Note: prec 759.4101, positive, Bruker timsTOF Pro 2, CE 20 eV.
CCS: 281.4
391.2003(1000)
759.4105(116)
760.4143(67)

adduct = [2M+Na]+
formula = C22H28N2O3
